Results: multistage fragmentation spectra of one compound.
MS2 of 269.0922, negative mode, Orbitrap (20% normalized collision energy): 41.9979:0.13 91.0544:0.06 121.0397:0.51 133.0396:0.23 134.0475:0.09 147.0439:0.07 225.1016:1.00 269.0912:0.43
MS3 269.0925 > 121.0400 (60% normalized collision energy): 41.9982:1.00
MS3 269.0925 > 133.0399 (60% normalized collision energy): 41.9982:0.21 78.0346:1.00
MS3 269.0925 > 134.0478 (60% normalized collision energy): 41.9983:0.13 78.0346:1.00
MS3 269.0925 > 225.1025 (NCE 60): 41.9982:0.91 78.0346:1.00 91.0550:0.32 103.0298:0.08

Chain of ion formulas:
C15H13N2O3- -(C9H8O2)-> C6H5N2O-
C15H13N2O3- -(C8H8O2)-> C7H5N2O-
C15H13N2O3- -(C8H7O2)-> C7H6N2O-
C15H13N2O3- -(CO2)-> C14H13N2O-
Adduct	[M-H]-
Formula	C15H14N2O3
Smiles	O=C(NC(Cc1ccccc1)C(=O)O)c1cccnc1
